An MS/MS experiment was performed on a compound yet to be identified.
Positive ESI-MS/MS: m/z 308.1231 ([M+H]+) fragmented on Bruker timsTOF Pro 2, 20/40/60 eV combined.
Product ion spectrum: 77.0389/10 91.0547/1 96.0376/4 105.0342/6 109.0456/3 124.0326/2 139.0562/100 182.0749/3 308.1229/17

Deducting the [M+H]+ adduct from the precursor gives 308.1231 - 1.0073 = 307.1158 Da.
Filtering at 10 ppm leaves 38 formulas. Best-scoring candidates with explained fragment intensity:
C15H18FN3OS +1.2 ppm, 100%
C12H16F3N3O3 +4.7 ppm, 100%
C8H15F2N9S +6.2 ppm, 100%
C11H18FN3O6 -7.0 ppm, 100%
Same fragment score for C15H18FN3OS and C12H16F3N3O3; reported formula C15H18FN3OS (error +1.2 ppm, RDBE 8).
Explained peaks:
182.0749 C8H12N3S+, loss of C7H7FO
139.0562 C8H8FO+, loss of C7H11N3S
105.0342 C7H5O+, loss of C8H14FN3S
96.0376 C6H5F+, loss of C9H14N3OS
77.0389 C6H5+, loss of C9H14FN3OS; phenyl
Substructures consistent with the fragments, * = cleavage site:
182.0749 *CSc1nnc2n1CCCCC2
139.0562 *Cc1ccc(OC)c(F)c1
105.0342 *c1ccc(OC)c(*)c1
96.0376 *c1ccc(*)c(F)c1
Best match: 3-{[(3-fluoro-4-methoxyphenyl)methyl]sulfanyl}-5H,6H,7H,8H,9H-[1,2,4]triazolo[4,3-a]azepine (C15H18FN3OS), SMILES COc1ccc(CSc2nnc3n2CCCCC3)cc1F
